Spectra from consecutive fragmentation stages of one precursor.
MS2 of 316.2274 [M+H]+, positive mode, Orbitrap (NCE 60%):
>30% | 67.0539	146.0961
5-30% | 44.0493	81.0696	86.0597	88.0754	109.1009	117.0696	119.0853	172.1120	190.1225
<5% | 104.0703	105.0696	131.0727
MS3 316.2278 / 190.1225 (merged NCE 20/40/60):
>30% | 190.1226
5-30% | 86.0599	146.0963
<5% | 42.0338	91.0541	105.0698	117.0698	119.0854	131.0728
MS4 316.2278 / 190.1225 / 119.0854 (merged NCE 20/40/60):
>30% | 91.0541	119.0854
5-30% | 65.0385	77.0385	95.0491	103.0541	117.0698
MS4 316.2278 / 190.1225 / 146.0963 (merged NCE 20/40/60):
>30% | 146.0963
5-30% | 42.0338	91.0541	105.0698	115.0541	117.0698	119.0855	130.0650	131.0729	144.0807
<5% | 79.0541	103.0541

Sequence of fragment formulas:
C20H30NO2+, minus C8H14O gives C12H16NO+, minus C3H5NO gives C9H11+
C20H30NO2+, minus C8H14O gives C12H16NO+, minus C2H4O gives C10H12N+
Predicted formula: C20H29NO2
Which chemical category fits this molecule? Tetrahydroisoquinolines
Write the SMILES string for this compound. C1c2ccccc2CCN1CC(O)COCC1CC2CCC1C2
